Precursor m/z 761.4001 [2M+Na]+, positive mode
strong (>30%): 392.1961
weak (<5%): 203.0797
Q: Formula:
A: C21H27N3O3
Q: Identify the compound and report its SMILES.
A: COc1ccc2c(c1)C1(CC1)CN(C(=O)NC1CC3CCCCN3C1=O)C2
Q: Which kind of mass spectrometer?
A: Bruker timsTOF Pro 2
Q: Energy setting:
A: 40 eV
Q: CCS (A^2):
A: 279.1
